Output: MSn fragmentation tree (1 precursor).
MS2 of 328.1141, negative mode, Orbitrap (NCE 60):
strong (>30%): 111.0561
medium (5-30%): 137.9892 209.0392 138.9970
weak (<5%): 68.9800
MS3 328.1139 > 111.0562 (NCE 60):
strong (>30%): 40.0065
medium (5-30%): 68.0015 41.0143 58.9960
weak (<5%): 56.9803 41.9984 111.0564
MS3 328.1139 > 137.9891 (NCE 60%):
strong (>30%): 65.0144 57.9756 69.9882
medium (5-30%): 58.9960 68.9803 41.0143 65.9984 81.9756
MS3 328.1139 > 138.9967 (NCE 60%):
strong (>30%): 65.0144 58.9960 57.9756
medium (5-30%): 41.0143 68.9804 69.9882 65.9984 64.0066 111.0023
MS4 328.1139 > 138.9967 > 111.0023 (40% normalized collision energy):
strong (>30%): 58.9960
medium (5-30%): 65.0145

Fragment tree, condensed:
C14H19FN3O3S- -(C9H17FNO2)-> C5H2N2OS-
C14H19FN3O3S- -(C9H16FNO2)-> C5H3N2OS- -(CO)-> C4H3N2S-
Adduct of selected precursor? [M-H]-. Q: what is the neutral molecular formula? C14H20FN3O3S. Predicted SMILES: CC(C)C(=O)Nc1nc(CC(=O)N2CC(F)CC2CO)cs1.
